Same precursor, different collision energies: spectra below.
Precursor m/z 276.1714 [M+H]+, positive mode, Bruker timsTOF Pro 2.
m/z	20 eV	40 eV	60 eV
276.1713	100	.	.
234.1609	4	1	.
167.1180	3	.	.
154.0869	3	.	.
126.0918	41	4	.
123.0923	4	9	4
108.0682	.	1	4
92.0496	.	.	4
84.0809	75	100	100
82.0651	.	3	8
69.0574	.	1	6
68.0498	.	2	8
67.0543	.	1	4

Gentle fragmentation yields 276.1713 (C15H22N3O2+) as the main ion, while stronger fragmentation makes 84.0809 (C5H10N+) the main ion.
What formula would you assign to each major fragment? 126.0918 C7H12NO+, 84.0809 C5H10N+
MolecularFormula: C15H21N3O2
Structure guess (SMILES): O=C(N(C)c1ccc(C)cn1)C1(C)CCN(C(C)=O)C1
